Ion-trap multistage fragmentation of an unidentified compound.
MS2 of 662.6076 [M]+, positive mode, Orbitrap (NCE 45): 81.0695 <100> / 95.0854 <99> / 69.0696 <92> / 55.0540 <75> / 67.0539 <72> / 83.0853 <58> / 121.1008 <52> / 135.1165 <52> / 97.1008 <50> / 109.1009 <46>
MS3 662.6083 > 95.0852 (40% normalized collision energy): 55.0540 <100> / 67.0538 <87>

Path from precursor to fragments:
C42H80NO4+ -(C35H69NO4)-> C7H11+
FORMULA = C42H80NO4+
SMILES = C(C=CCCCCCCCC)CCCCCCC(=O)OC(COC(=O)CCCCCCCC=CCCCCCCCC)C[N+](C)(C)C
NAME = 2,3-di(octadec-9-enoyloxy)propyl-trimethylazanium
